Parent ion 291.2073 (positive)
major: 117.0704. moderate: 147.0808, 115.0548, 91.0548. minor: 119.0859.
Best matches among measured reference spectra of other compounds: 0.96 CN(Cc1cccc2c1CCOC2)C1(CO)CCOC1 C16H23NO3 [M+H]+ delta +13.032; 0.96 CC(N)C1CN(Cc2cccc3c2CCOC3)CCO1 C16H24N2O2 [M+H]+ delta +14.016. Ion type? [M+H]+. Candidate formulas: C10H26N8S (-0.3 ppm), C17H26N2O2 (+2.1 ppm), C12H27ClN6 (+5.0 ppm); 8 CHNOPSFCl formulas within 10 ppm. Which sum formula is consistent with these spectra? C17H26N2O2. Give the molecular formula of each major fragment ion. 147.0808 C10H11O+; 117.0704 C9H9+; 115.0548 C9H7+; 91.0548 C7H7+. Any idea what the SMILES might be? c12c(cccc1CN1CC(CN)C(OCC)C1)COCC2. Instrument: Bruker timsTOF Pro 2. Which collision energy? 40 eV. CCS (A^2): 171.2.
